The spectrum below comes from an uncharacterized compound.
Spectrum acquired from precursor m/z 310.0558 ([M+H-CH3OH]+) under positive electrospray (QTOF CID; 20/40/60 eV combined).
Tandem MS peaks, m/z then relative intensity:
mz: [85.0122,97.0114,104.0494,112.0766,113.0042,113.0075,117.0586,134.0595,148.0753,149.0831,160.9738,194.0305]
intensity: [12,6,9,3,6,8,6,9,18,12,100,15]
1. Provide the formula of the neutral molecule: C15H19NO4S2
2. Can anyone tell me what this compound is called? N-[2-methoxy-1-(3-methoxyphenyl)ethyl]-3-methylthiophene-2-sulfonamide
3. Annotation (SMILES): O=S(=O)(NC(COC)c1cccc(OC)c1)c1sccc1C
